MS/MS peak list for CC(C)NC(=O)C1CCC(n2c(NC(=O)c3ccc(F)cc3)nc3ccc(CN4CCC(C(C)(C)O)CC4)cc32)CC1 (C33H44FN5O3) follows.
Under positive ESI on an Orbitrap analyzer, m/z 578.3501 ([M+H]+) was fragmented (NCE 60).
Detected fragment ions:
- High (> 30 %): 123.0240
- Mid (5–30 %): 268.0882,253.1449,146.0714,147.0553,168.1384,295.1922,86.0600
- Low (≤ 5 %): 58.0651,270.1038,149.0709,83.0854,81.0699
